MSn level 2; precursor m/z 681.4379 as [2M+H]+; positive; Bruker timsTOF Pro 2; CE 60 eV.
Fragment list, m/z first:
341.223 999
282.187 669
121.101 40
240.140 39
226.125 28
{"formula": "C21H28N2O2", "precursor_ion": "C42H57N4O4+", "fragments": "341.223 C21H29N2O2+; 282.187 C19H24NO+; 240.140 C16H18NO+", "groups": "amide, benzene ring", "smiles": "C(=O)(Nc1ccccc1CC)C12CC3CC(CC(NC(C)=O)(C3)C1)C2"}
